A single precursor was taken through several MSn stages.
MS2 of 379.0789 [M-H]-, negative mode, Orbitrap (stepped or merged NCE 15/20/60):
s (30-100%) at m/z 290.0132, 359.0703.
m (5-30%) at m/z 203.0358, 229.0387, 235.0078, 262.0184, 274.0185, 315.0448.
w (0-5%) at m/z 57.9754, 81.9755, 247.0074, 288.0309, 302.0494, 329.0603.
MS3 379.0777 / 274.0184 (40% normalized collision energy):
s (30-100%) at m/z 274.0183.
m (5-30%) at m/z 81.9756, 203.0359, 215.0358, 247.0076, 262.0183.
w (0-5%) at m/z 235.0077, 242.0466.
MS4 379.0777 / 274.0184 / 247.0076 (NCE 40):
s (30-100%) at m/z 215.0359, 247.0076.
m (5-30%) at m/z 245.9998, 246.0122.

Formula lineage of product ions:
C18H12FN6OS-, minus C4H8FNO gives C14H4N5S-, minus CHN gives C13H3N4S-
{"formula": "C18H13FN6OS", "smiles": "N1(c2sc(-c3ncn[nH]3)c(-c3ccc(C#N)cc3F)c2C#N)CCOCC1"}
